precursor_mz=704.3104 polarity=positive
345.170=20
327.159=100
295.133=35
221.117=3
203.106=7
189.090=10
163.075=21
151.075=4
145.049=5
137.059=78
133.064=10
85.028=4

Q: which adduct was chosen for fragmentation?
[M+NH4]+
Monoisotopic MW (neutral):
686.2786
Give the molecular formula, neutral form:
C32H46O16
What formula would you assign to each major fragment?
345.170 C20H25O5+; 327.159 C20H23O4+; 295.133 C19H19O3+; 189.090 C12H13O2+; 163.075 C10H11O2+; 145.049 C6H9O4+; 137.059 C8H9O2+; 133.064 C9H9O+
Compound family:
Lignans, neolignans and related compounds > Lignan glycosides
Annotation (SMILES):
COc1cc(CC(COC2OC(CO)C(O)C(O)C2O)C(COC2OC(CO)C(O)C(O)C2O)Cc2ccc(O)c(OC)c2)ccc1O
Compound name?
Secoisolariciresinol diglucoside
Instrument:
Orbitrap ID-X
CE:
NCE 20%
